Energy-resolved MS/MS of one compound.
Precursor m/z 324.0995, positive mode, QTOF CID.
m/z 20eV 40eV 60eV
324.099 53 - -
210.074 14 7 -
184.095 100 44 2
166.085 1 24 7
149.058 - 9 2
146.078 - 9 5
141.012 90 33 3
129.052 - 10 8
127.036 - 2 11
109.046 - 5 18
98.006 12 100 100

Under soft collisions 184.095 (C7H13F3NO+) leads; under hard collisions 98.006 (C4H4NS+) leads.
State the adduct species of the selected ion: [M+H]+
Annotate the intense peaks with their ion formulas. 184.095 C7H13F3NO+, 166.085 C7H11F3N+, 141.012 C5H5N2OS+, 129.052 C7H7F2+, 127.036 C4H6F3O+, 109.046 C4H7F2O+, 98.006 C4H4NS+
So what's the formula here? C12H16F3N3O2S
Give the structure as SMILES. O=C(NCc1nccs1)N1CCCC(O)(C(F)(F)F)CC1
